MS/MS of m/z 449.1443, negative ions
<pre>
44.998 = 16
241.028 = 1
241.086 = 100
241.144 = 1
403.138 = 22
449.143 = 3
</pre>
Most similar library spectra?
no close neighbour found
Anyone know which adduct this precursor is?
[M+HCOO]-
Formulas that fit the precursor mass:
C14H27ClF2N4O3S (+0.1 ppm), C21H24O8 (-2.5 ppm), C17H20F4N4O3 (-2.6 ppm), C17H20N6O6 (+4.1 ppm), C14H30ClN2O7P (-4.5 ppm); 79 CHNOPSFCl formulas within 5 ppm
Best-fit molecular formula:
C21H24O8
Identify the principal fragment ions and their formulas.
403.138 C21H23O8-, 241.086 C15H13O3-, 44.998 CHO2-
What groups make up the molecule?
phenol; alcohol; methoxy; glycoside; benzene ring
What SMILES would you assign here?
C(O)C1OC(Oc2ccc(C=Cc3cc(O)cc(OC)c3)cc2)C(O)C(O)C1O
Which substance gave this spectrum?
Pinostilbenoside
Which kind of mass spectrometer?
Orbitrap ID-X
Energy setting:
15% (normalized)
